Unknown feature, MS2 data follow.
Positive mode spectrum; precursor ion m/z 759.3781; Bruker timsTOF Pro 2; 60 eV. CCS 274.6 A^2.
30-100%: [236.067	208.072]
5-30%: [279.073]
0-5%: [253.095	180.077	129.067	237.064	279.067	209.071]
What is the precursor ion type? [2M+H]+. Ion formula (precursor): C34H51N10O10+. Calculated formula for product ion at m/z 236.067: C10H10N3O4+. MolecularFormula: C17H25N5O5. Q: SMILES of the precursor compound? CCNC(=O)NC(=O)Cn1nc2c(cc1=O)CN(C(=O)OC(C)(C)C)CC2.
